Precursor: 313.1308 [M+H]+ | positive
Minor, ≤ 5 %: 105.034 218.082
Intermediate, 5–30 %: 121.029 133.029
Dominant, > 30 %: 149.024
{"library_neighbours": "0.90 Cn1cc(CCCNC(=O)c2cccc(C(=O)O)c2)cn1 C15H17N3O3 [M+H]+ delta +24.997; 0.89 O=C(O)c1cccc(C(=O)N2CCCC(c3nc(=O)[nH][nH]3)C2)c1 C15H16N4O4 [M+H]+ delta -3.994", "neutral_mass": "312.1222", "formula": "C16H16N4O3", "fragments": "149.024 C8H5O3+, 133.029 C8H5O2+, 121.029 C7H5O2+", "rdbe": "11", "groups": "carboxylic acid, amide, benzene ring, piperazine", "smiles": "O=C(O)c1cccc(C(=O)N2CCN(c3cnccn3)CC2)c1", "instrument": "Bruker timsTOF Pro 2", "collision_energy": "40 eV", "ccs": "165.8"}
